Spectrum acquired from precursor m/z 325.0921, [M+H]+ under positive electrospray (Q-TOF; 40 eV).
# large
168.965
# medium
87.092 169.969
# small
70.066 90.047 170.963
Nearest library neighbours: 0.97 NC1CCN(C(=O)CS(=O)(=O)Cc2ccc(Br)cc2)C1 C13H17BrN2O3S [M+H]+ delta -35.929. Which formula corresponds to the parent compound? C15H21BrN2O. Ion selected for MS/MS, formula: C15H22BrN2O+. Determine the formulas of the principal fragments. 168.965 C7H6Br+; 87.092 C4H11N2+. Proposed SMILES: C(CC)(Cc1ccccc1Br)C(=O)N1CCC(N)C1.
